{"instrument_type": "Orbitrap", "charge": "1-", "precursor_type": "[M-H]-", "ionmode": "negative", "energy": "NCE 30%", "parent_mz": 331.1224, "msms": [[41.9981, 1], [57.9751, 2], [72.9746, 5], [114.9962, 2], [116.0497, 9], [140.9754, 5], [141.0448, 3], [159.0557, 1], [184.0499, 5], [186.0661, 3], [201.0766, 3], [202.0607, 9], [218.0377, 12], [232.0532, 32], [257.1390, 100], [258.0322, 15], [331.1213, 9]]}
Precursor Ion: C16H19N4O2S-
Formula: C16H20N4O2S
Rdbe: 9
Smiles: CC(C)(C)NC(=O)CSc1nc(=O)c(-c2ccccc2)c(N)[nH]1
